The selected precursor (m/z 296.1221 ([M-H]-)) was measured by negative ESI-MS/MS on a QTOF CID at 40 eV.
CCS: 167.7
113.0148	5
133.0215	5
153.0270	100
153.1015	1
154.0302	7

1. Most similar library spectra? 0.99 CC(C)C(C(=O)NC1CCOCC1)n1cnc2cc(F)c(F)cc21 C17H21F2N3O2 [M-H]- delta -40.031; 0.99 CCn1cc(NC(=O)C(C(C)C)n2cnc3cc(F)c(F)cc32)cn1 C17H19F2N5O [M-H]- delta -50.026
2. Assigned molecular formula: C14H17F2N3O2
3. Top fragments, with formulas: 153.0270 C7H3F2N2-; 113.0148 C7HN2-
4. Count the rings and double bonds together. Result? 7
5. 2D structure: CCONC(=O)C(C(C)C)n1cnc2cc(F)c(F)cc21
6. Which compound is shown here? 2-(5,6-difluoro-1H-1,3-benzodiazol-1-yl)-N-ethoxy-3-methylbutanamide
